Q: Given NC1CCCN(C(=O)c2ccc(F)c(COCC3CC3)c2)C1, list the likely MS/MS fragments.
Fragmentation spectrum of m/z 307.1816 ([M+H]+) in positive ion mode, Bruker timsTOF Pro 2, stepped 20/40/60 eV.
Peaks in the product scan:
moz: [137.041, 207.083, 109.045, 307.183, 290.155, 253.135, 235.125, 236.112, 153.036, 83.030, 107.030, 218.098]
int: [100, 86, 60, 38, 35, 24, 19, 16, 14, 10, 6, 2]
